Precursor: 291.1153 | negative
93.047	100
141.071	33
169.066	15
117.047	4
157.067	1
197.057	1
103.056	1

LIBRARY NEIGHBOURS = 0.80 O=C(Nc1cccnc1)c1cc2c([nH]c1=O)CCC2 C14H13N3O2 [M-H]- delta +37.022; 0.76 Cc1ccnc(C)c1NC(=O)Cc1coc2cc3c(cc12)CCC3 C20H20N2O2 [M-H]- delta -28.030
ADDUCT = [M-H]-
CANDIDATE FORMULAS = C16H21O3P (-0.9 ppm), C18H16N2O2 (+4.8 ppm), C14H22ClFO3 (-5.4 ppm), C15H20N2O2S (-6.8 ppm); 30 CHNOPSFCl formulas within 10 ppm
FORMULA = C18H16N2O2
PRECURSOR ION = C18H15N2O2-
SMILES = C(=O)(Cc1coc2cc3c(cc12)CCC3)Nc1cccnc1
NAME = 2-{5H,6H,7H-indeno[5,6-b]furan-3-yl}-N-(pyridin-3-yl)acetamide
INSTRUMENT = Bruker timsTOF Pro 2
COLLISION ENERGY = 60 eV
CCS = 176.4
